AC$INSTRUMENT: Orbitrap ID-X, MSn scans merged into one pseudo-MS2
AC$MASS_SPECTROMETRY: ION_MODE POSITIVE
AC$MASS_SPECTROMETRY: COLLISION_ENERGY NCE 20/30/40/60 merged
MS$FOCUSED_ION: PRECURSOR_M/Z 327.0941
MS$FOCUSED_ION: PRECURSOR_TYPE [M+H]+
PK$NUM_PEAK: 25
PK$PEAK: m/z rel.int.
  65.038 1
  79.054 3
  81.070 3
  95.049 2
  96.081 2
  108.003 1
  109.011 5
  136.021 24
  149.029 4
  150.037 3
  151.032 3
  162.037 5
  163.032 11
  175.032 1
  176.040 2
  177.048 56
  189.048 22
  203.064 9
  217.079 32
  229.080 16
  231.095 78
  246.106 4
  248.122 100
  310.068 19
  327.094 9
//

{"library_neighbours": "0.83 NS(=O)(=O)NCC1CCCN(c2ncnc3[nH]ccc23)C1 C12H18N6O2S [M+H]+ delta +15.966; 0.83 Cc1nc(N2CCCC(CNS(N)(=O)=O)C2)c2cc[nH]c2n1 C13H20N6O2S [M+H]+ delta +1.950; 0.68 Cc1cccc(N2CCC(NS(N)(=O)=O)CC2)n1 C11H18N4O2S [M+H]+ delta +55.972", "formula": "C13H18N4O2S2", "groups": "sulfonamide; benzene ring; piperidine; thiazole", "smiles": "NS(=O)(=O)NCC1CCCN(c2nc3ccccc3s2)C1"}
